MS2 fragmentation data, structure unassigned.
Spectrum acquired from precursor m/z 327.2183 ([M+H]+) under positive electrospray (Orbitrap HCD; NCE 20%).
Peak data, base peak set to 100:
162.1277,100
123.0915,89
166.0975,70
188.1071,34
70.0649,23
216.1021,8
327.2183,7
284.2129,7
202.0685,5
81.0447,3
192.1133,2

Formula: C19H26N4O
Smiles: CCc1ccc2c(c1)CCN(C(=O)NCc1ccn(C(C)C)n1)C2
